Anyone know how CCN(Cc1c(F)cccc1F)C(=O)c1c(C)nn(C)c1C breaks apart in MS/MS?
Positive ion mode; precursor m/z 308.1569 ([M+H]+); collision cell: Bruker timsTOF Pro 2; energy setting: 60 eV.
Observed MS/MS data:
**STRONG [above 30% of base peak]** 127.0362
**MEDIUM [5-30%]** 101.0205	107.0300	110.0841	137.0719
**WEAK [below 5%]** 77.0390	80.0503	109.0766	122.0483
Collision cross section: 166.7
